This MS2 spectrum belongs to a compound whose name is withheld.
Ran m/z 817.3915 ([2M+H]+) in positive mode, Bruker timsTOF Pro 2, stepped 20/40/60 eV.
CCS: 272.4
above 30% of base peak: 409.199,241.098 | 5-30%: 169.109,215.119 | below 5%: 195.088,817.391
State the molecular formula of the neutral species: C21H24N6O3. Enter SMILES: Cc1ccc(Oc2ccc(NC(=O)N3CCC(c4nc(=O)[nH][nH]4)CC3)cn2)cc1C.
